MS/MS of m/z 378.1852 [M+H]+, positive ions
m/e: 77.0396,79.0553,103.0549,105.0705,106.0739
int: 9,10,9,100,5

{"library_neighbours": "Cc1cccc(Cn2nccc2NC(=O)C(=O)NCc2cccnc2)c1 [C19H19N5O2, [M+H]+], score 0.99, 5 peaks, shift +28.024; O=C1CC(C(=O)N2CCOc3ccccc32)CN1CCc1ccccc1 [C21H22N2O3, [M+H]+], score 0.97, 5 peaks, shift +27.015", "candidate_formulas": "C19H27N3O3S (+1.6 ppm), C14H22F3N7O2 (-2.1 ppm), C21H25F2NO3 (-6.2 ppm); 70 CHNOPSFCl formulas within 10 ppm", "formula": "C19H27N3O3S", "fragments": "105.0705 C8H9+; 103.0549 C8H7+; 79.0553 C6H7+", "groups": "sulfonamide, urea, benzene ring, piperidine, alkyne", "smiles": "C1CN(S(=O)(=O)CC)CCC1NC(=O)N(CC#C)Cc1ccc(C)cc1", "instrument": "Bruker timsTOF Pro 2", "collision_energy": "60 eV", "ccs": "188.0"}
